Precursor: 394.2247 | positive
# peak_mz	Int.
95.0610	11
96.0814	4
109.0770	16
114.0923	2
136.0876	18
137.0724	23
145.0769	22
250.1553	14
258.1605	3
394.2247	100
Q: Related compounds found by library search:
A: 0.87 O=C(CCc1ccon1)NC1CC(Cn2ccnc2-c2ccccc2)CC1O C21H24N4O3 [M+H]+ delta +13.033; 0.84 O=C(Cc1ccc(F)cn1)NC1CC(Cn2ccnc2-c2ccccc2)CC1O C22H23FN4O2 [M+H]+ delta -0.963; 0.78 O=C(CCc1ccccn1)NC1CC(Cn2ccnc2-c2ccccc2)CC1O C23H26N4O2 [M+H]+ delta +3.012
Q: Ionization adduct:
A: [M+H]+
Q: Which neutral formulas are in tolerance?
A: C16H32ClF4N3O (+1.1 ppm), C20H32N3O3P (-1.8 ppm), C22H27N5O2 (+2.4 ppm); 45 CHNOPSFCl formulas within 10 ppm
Q: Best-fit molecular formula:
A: C22H27N5O2
Q: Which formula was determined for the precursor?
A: C22H28N5O2+
Q: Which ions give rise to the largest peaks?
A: 145.0769 C9H9N2+, 137.0724 C7H9N2O+, 136.0876 C7H10N3+
Q: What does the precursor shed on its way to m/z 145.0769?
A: C13H19N3O2
Q: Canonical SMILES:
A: c1c(C)n[nH]c1CCC(=O)NC1CC(Cn2ccnc2-c2ccccc2)CC1O
Q: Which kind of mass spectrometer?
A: Bruker timsTOF Pro 2
Q: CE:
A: stepped 20/40/60 eV
Q: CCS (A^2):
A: 185.3
